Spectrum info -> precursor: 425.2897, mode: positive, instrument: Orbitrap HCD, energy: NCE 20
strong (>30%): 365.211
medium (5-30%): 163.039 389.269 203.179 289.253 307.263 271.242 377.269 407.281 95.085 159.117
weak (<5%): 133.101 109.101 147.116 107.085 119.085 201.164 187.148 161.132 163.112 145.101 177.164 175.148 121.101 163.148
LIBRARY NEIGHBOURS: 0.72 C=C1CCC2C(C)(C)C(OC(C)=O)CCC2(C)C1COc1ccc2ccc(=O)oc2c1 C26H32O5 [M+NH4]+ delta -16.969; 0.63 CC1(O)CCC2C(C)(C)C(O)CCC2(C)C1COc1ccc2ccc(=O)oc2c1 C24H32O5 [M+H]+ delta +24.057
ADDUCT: [M+H-H2O]+
FORMULA: C24H42O7
FRAGMENTS: 389.269 C24H37O4+, 307.263 C20H35O2+, 289.253 C20H33O+, 271.242 C20H31+, 203.179 C15H23+
